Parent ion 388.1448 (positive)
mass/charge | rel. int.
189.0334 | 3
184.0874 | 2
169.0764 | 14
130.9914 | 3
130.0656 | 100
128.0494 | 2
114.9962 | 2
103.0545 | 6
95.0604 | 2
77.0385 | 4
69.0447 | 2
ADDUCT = [M+H]+
CANDIDATE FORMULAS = C18H21N5O3S (+2.6 ppm), C16H23F5NO2P (-2.9 ppm), C12H26FN5O4S2 (-9.0 ppm); 110 CHNOPSFCl formulas within 10 ppm
FORMULA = C18H21N5O3S
FRAGMENTS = 169.0764 C11H9N2+; 130.9914 C3H3N2O2S+; 130.0656 C9H8N+; 103.0545 C8H7+; 77.0385 C6H5+
GROUPS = methoxy, aniline nitrogen, sulfonamide, benzene ring, imidazole, pyrazole
SMILES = COCCn1cc(S(=O)(=O)N2CC(n3ccnc3)Cc3ccccc32)cn1
INSTRUMENT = Bruker timsTOF Pro 2
COLLISION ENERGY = 60 eV
CCS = 182.4
